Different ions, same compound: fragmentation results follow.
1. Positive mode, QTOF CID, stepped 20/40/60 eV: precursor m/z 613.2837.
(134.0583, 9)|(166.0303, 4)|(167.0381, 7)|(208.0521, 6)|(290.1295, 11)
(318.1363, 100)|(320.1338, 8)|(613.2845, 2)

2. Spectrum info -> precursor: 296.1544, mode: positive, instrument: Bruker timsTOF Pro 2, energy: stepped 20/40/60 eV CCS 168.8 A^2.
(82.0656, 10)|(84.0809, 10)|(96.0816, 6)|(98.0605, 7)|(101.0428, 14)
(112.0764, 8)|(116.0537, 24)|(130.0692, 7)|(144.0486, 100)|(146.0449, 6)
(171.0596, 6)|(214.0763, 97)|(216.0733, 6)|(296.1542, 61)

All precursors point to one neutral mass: 295.1472 from 613.2837 as [2M+Na]+; 295.1471 from 296.1544 as [M+H]+.
Q: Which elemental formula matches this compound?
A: C13H21N5OS
Q: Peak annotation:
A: from the [2M+Na]+ precursor, 318.1363 C13H21N5NaOS+; 167.0381 C6H7N4S+; 166.0303 C6H9NNaOS+; 134.0583 C6H9NNaO+
Q: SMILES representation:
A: O=C1NCCCCC1Sc1nnnn1C1CCCCC1
